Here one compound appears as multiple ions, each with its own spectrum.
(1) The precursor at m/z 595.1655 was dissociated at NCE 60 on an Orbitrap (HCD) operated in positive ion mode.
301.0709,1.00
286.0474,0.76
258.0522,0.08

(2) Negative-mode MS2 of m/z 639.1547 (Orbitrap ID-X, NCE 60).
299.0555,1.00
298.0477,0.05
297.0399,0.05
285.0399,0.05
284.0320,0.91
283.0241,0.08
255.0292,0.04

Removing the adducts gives 594.1582 from 595.1655 as [M+H]+; 594.1565 from 639.1547 as [M+HCOO]-.
Q: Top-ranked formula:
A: C27H30O15
Q: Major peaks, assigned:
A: from the [M+H]+ precursor, 301.0709 C16H13O6+, 286.0474 C15H10O6+, 258.0522 C14H10O5+
Q: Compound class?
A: Flavonoids
Q: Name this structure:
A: 3'-Methoxyapiin
Q: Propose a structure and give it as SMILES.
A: COc1cc(-c2cc(=O)c3c(O)cc(OC4OC(CO)C(O)C(O)C4OC4OCC(O)(CO)C4O)cc3o2)ccc1O
Q: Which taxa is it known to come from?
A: Apium graveolens
